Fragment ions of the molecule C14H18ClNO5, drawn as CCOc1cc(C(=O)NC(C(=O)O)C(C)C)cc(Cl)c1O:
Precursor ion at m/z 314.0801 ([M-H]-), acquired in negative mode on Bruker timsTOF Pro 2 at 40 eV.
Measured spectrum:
msms:
  78.0110: 20
  106.0059: 15
  116.0708: 33  # C5H10NO2-
  135.0449: 15  # C8H7O2-
  141.9821: 100  # C6H3ClO2-
  142.9897: 43  # C6H4ClO2-
  162.0201: 24  # C8H4NO3-
  177.0795: 14
  205.0742: 77  # C11H11NO3-
  226.0274: 13  # C10H9ClNO3-
  241.0486: 12
